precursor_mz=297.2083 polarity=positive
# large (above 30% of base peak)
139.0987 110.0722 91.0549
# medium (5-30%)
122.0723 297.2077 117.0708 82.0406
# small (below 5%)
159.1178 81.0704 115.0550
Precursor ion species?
[M+H]+
Possible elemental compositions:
C17H29ClN2 (-3.0 ppm), C18H24N4 (+3.1 ppm), C15H30F2OS (+8.4 ppm); 12 CHNOPSFCl formulas within 10 ppm
Molecular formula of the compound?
C18H24N4
RDBE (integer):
9
Canonical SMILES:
c1ccc(C(CC2CCC2)NCc2nnc3n2CCC3)cc1
Instrument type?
Bruker timsTOF Pro 2
CE:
20/40/60 eV combined
CCS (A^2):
173.5
